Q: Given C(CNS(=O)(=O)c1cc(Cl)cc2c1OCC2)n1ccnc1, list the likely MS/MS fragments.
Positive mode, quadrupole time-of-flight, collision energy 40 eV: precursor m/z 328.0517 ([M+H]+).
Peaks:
153.0104(100) (C8H6ClO+)
125.0157(58) (C7H6Cl+)
216.9727(26) (C8H6ClO3S+)
169.0055(19)
69.0455(10) (C3H5N2+)
260.0148(7) (C10H11ClNO3S+)
118.0419(6)
141.0106(4) (C7H6ClO+)
89.0392(3) (C7H5+)
